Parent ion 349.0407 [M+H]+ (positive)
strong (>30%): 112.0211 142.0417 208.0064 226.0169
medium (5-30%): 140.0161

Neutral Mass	348.0335
Candidate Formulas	C16H13ClN2O3S (-0.3 ppm), C7H14F5N2O4PS (+0.6 ppm), C10H17FO8S2 (-4.2 ppm); 69 CHNOPSFCl formulas within 5 ppm
Formula	C16H13ClN2O3S
Rdbe	11
Smiles	Cc1ccc(NC(=O)c2c(O)c3sccc3n(C)c2=O)c(Cl)c1
Instrument	Orbitrap ID-X
Collision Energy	NCE 20/60 merged
